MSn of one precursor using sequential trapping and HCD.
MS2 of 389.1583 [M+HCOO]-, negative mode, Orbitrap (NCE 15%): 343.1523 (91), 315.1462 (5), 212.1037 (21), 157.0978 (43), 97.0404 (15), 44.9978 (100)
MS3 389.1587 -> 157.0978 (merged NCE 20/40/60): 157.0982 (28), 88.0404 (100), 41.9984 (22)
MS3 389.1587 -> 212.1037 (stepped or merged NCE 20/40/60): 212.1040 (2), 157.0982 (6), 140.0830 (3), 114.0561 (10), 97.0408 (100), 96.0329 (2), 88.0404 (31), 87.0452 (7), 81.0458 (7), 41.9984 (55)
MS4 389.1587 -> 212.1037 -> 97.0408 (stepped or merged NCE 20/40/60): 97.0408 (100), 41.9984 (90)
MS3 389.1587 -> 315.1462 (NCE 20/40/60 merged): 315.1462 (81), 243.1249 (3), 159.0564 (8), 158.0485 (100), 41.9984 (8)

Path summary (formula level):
C17H21N6O5- -(C10H8N4O3)-> C7H13N2O2-
- Proposed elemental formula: C16H20N6O3
- Inferred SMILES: COCC(=O)N1CCN(C(=O)Cn2nnnc2-c2ccccc2)CC1
